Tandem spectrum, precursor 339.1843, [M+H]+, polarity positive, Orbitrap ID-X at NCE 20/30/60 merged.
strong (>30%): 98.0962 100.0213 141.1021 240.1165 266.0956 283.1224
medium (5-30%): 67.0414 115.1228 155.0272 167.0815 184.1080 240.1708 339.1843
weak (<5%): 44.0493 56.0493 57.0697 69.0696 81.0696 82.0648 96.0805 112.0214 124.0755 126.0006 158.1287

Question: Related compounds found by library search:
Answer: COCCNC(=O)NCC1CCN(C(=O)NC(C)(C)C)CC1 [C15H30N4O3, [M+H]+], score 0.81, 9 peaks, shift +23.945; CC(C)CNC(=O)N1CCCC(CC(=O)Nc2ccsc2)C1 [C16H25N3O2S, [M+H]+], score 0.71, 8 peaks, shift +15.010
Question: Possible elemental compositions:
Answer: C16H26N4O2S (-1.8 ppm), C9H23FN10OS (+2.7 ppm), C16H23F5N2 (-3.3 ppm), C9H26N10S2 (-3.9 ppm); 16 CHNOPSFCl formulas within 5 ppm
Question: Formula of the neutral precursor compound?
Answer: C16H26N4O2S
Question: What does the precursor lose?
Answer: C4H8 (butene) to 283.1224
Question: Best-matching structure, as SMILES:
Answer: CC(C)(C)NC(=O)N1CCC(CNC(=O)Nc2cccs2)CC1
